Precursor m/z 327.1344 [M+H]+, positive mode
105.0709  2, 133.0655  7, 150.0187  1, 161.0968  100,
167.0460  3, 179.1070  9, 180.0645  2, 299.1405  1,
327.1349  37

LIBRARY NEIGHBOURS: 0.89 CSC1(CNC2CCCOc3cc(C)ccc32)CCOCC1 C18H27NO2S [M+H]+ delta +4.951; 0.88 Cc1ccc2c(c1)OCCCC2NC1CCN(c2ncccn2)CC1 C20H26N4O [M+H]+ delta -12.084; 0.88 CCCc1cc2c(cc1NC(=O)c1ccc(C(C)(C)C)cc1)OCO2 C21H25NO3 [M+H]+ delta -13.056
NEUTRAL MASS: 326.1267
CANDIDATE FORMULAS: C18H18N2O4 (+1.4 ppm), C15H22ClF3O2 (+3.3 ppm), C12H27N2O2PS2 (+6.0 ppm); 54 CHNOPSFCl formulas within 10 ppm
FORMULA: C18H18N2O4
FRAGMENTS: 167.0460 C7H7N2O3+; 161.0968 C11H13O+; 133.0655 C9H9O+
GROUPS: carboxylic acid; amide; benzene ring; pyridine
SMILES: CCOc1ccc(C2(NC(=O)c3ccc(C(=O)O)cn3)CC2)cc1
NAME: 6-{[1-(4-ethoxyphenyl)cyclopropyl]carbamoyl}pyridine-3-carboxylic acid
INSTRUMENT: Bruker timsTOF Pro 2
COLLISION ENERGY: 20 eV
CCS: 179.0
